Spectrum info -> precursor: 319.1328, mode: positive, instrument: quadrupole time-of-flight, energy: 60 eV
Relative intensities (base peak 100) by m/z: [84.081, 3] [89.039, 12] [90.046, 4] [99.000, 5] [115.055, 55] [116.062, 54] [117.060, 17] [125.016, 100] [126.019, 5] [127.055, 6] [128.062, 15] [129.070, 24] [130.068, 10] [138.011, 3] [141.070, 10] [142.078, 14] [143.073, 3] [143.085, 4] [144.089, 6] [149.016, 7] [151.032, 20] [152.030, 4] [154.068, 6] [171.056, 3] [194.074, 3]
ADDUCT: [M+H]+
FORMULA: C16H19ClN4O
SMILES: CCn1nncc1C(=O)N1CCCCC1c1cccc(Cl)c1
